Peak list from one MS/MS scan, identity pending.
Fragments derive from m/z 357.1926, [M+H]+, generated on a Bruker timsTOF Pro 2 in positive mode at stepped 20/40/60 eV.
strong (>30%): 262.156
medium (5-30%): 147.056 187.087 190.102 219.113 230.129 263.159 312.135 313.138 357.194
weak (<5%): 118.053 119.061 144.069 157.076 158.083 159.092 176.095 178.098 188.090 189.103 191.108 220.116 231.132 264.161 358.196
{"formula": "C19H24N4O3", "smiles": "COC1CC(COc2cccnc2)N(c2ccc(C(=O)N(C)C)cn2)C1"}
